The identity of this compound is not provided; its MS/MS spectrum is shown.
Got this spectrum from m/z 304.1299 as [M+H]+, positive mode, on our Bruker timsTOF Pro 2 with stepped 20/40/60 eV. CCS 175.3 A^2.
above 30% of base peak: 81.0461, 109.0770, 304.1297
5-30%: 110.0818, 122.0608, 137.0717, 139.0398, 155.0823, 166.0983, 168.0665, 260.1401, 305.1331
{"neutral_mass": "303.1219", "precursor_ion": "C15H18N3O4+", "fragments": "168.0665 C8H10NO3+; 137.0717 C7H9N2O+; 122.0608 C7H8NO+; 109.0770 C6H9N2+; 81.0461 C4H5N2+", "formula": "C15H17N3O4", "rdbe": "9", "groups": "carboxylic acid, amide, furan, pyrazole", "smiles": "CCn1cc(CC(=O)N2CCc3occc3C2C(=O)O)cn1"}
